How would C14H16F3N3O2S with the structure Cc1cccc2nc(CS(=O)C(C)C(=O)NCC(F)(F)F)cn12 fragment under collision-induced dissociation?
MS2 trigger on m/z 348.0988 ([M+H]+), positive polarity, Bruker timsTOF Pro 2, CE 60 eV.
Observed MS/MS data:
peak_list = [(146.0844, 100, "C9H10N2+"), (145.0766, 31, "C9H9N2+"), (131.0614, 7), (93.0582, 5), (118.0664, 4, "C5H9FNO+"), (119.0613, 3)]
CCS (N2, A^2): 169.3
